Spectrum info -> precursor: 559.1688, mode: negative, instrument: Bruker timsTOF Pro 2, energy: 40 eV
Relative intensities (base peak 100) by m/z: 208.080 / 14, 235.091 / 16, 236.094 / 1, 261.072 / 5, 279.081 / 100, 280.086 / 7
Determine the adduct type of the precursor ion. [2M-H]-. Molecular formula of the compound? C13H16N2O3S. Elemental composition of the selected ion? C26H31N4O6S2-. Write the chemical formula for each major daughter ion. 279.081 C13H15N2O3S-, 235.091 C12H15N2OS-, 208.080 C11H14NOS-. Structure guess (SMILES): O=C(O)C1CC2CCCCC2N1C(=O)c1cscn1. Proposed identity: 1-(1,3-thiazole-4-carbonyl)-octahydro-1H-indole-2-carboxylic acid.
